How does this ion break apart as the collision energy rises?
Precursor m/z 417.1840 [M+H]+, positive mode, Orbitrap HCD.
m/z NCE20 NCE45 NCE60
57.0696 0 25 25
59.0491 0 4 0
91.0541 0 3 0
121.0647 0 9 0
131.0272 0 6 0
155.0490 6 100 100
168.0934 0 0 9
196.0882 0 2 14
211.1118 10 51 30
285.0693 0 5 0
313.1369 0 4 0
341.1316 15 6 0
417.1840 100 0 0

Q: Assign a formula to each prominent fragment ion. 341.1316 C19H21N2O2S+, 211.1118 C15H15O+, 196.0882 C14H12O+, 57.0696 C4H9+
State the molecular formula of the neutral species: C22H28N2O4S
Molecular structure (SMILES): COCCOC(=O)C1=C(C)N=C2SC(C)C(=O)N2C1c1ccc(C(C)(C)C)cc1
